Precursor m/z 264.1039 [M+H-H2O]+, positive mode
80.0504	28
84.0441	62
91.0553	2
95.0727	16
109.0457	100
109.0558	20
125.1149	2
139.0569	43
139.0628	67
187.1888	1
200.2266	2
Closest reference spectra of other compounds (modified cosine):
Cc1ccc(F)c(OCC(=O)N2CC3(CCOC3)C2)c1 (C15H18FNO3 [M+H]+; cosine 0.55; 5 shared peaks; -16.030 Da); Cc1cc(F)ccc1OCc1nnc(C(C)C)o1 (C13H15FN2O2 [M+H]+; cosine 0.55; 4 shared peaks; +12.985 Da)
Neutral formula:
C14H16FNO4
What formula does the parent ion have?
C14H15FNO3+
Major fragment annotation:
139.0628 C7H9NO2+, 139.0569 C8H8FO+, 109.0457 C7H6F+, 95.0727 C6H9N+, 84.0441 C4H6NO+
Output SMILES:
Cc1ccc(F)c(OCC(=O)NC2CC(C(=O)O)C2)c1
Instrument:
Bruker timsTOF Pro 2
CE:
40 eV
CCS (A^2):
164.8
